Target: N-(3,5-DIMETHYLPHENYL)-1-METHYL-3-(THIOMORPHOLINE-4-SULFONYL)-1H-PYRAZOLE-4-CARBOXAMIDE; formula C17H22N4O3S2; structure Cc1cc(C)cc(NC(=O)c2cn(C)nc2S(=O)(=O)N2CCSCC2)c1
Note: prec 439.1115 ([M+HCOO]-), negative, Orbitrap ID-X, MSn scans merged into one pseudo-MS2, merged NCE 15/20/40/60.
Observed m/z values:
44.9977  25% / 58.9956  16% = C2H3S- / 63.9622  4% = O2S- / 77.9653  9% = NO2S- / 81.0456  28% = C4H5N2- / 120.0817  3% = C8H10N- / 186.0336  9% = C6H8N3O2S- / 228.1136  17% = C13H14N3O- / 246.0372  5% = C8H12N3O2S2- / 333.1021  100% = C15H17N4O3S- / 393.1059  44% = C17H21N4O3S2-
